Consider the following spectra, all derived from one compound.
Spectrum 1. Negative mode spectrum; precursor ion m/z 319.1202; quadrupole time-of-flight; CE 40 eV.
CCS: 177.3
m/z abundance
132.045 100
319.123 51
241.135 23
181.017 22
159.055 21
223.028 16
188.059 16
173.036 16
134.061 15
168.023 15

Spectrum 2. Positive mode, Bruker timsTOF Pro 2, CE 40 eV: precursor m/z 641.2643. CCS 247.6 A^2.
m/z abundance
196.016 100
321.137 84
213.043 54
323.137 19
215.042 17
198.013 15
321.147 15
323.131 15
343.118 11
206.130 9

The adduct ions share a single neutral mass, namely 320.1275 from 319.1202 as [M-H]-; 320.1285 from 641.2643 as [2M+H]+.
{"formula": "C17H21ClN2O2", "fragments": "from the [M-H]- precursor, 241.135 C15H17N2O-; 223.028 C10H8ClN2O2-; 181.017 C8H6ClN2O-; 159.055 C9H7N2O-; 132.045 C8H6NO-", "smiles": "CC(=O)Nc1ccc(Cl)c(C(=O)NCCC2=CCCCC2)c1"}
